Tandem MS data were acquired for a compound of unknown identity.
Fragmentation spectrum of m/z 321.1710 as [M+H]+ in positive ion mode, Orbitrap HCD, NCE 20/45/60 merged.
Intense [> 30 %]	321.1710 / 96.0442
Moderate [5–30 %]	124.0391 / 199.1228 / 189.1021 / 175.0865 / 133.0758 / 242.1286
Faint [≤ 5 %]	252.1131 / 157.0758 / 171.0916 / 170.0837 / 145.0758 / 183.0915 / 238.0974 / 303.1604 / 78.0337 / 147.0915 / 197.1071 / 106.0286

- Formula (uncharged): C19H20N4O
- Please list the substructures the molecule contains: amide, benzene ring, pyridine, piperidine, imidazole
- Predicted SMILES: Cn1c(C2CCCCN2C(=O)c2ccccn2)nc2ccccc21
